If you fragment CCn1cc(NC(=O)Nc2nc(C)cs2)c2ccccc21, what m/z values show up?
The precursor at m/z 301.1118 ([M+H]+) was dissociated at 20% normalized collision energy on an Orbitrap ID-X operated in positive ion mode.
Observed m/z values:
**above 30% of base peak** 161.1071 [C10H13N2+]
**5-30%** 115.0323 [C4H7N2S+]; 141.0116 [C5H5N2OS+]; 187.0864 [C11H11N2O+]
**below 5%** 301.1117 [C15H17N4OS+]
